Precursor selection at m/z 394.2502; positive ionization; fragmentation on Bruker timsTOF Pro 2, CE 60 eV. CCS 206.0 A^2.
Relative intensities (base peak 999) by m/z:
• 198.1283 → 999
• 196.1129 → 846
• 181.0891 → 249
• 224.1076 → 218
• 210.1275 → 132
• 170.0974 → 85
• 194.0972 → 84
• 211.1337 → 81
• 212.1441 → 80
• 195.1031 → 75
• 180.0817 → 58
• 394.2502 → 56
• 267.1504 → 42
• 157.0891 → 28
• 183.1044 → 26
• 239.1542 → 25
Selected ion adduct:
[M+H]+
What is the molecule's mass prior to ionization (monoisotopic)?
393.2416
Precursor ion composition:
C24H32N3O2+
Major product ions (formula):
224.1076 C15H14NO+; 198.1283 C14H16N+; 196.1129 C14H14N+; 181.0891 C13H11N+; 170.0974 C12H12N+
Proposed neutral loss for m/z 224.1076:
C9H18N2O
What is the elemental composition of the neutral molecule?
C24H31N3O2
Which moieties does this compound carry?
amide; tertiary amine; benzene ring; pyridine; piperazine
Identify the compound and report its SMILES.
Cc1ccc2nc3c(c(C(=O)N4CCN(CC5CCOC5)CC4)c2c1)CCCC3
Compound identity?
7-methyl-9-{4-[(oxolan-3-yl)methyl]piperazine-1-carbonyl}-1,2,3,4-tetrahydroacridine
